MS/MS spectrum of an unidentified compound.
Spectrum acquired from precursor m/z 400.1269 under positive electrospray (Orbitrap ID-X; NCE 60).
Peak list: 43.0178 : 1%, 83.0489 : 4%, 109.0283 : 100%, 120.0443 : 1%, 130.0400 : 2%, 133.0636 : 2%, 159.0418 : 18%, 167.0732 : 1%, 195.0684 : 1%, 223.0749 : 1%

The [M+H]+ assignment implies a neutral mass of 400.1269 - 1.0073 = 399.1196 Da.
formula_candidates=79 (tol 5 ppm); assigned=C21H16F3N3O2; error=+0.4 ppm; rdbe=14
What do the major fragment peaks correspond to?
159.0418 C8H6F3+, loss of C13H11N3O2
109.0283 C6H5O2+, loss of C15H12F3N3
83.0489 C5H7O+, loss of C16H10F3N3O
Assign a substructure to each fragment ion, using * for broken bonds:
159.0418 *Cc1ccc(C(F)(F)F)cc1
109.0283 *C(=O)c1ccoc1C
83.0489 *c1ccoc1C
So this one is NP-G2-044, C21H16F3N3O2, with SMILES Cc1occc1C(=O)Nc1nn(Cc2ccc(C(F)(F)F)cc2)c2ccccc12.
